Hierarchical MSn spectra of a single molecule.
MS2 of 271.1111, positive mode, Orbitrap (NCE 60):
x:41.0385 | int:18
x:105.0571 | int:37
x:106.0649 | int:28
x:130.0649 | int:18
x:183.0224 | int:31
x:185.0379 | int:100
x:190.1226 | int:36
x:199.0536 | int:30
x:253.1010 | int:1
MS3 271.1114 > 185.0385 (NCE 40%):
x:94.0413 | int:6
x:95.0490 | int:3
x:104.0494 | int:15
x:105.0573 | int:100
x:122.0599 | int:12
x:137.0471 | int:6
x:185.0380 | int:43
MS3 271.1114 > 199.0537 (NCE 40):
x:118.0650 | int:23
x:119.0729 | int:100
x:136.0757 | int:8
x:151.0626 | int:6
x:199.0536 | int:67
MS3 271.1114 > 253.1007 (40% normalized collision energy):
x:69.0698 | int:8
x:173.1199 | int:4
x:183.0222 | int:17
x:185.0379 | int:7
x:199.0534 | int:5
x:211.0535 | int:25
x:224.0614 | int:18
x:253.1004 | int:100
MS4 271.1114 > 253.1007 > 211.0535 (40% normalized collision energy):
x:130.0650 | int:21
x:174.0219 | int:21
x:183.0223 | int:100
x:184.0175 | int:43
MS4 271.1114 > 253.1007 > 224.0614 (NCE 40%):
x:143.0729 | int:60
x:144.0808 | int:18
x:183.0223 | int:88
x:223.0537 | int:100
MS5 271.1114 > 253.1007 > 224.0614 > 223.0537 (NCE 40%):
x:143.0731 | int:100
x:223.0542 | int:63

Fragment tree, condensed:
C12H19N2O3S+ -(C5H10O)-> C7H9N2O2S+
C12H19N2O3S+ -(C4H8O)-> C8H11N2O2S+
C12H19N2O3S+ -(H2O)-> C12H17N2O2S+ -(C3H6)-> C9H11N2O2S+
C12H19N2O3S+ -(H2O)-> C12H17N2O2S+ -(C2H5)-> C10H12N2O2S+ -(H)-> C10H11N2O2S+
Question: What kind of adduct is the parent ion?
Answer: [M+H]+
Question: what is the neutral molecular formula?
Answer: C12H18N2O3S
Question: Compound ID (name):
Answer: 4-[4-(hydroxymethyl)piperidin-1-yl]benzenesulfonamide
Question: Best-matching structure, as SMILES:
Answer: NS(=O)(=O)c1ccc(N2CCC(CO)CC2)cc1
